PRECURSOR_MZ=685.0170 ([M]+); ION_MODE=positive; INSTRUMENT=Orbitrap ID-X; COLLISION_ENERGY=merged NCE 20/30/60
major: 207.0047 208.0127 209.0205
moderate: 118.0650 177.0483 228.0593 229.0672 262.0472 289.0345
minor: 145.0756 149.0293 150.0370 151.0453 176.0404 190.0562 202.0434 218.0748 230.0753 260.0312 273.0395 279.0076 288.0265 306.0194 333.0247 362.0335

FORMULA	C22H22N8O8PS4+
SMILES	CCON=C(C(=O)NC1C(=O)N2C(C(=O)O)=C(Sc3nc(-c4cc[n+](C)cc4)cs3)CSC12)c1nsc(NP(=O)(O)O)n1
NAME	ceftaroline
